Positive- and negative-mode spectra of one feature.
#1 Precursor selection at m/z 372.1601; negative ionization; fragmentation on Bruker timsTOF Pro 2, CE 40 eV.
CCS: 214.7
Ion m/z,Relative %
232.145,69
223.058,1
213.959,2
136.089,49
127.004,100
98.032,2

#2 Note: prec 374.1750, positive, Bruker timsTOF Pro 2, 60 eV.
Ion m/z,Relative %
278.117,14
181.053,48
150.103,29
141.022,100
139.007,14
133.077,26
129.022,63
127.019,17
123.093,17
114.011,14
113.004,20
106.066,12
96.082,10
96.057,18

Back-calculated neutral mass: 373.1674 from 372.1601 as [M-H]-, 373.1677 from 374.1750 as [M+H]+.
- Composition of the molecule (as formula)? C19H24ClN5O
- Label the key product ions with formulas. from the [M+H]+ precursor, 181.053 C9H10ClN2+; 150.103 C8H12N3+; 141.022 C6H6ClN2+; 129.022 C5H6ClN2+; 96.057 C4H6N3+
- What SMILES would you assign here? O=C(Nc1c[nH]nc1C1CCCN(c2ccncc2Cl)C1)C1CCCC1
